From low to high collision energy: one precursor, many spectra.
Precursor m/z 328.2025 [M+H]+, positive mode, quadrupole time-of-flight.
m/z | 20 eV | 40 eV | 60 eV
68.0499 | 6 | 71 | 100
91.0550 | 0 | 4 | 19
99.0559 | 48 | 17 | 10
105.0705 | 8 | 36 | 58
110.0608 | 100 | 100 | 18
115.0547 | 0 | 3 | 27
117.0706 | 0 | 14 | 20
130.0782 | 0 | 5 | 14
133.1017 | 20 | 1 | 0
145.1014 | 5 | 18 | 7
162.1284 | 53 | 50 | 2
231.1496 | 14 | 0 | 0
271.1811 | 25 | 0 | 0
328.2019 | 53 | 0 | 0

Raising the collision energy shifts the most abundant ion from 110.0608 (C6H8NO+) to 68.0499 (C4H6N+).
Q: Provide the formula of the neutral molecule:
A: C19H25N3O2
Q: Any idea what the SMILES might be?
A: Cc1ccccc1C1(CNC(=O)N(C)Cc2c(C)noc2C)CC1
